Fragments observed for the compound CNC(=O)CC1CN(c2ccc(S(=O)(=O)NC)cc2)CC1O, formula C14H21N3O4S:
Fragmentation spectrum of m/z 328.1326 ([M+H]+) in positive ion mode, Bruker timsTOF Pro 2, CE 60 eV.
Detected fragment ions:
strong (>30%): 157.0892 [C11H11N+] 143.0736 [C10H9N+]
medium (5-30%): 249.0701 [C12H13N2O2S+] 237.0700 [C11H13N2O2S+] 156.0814 [C11H10N+] 155.0736 154.0657 [C11H8N+] 142.0660 [C10H8N+] 130.0665 [C9H8N+] 117.0614 116.0609 115.0549
weak (<5%): 251.0857 [C12H15N2O2S+] 197.0388 [C8H9N2O2S+] 176.0719 167.0736 129.0675 128.0648 104.0497 [C7H6N+] 98.0606 [C5H8NO+]
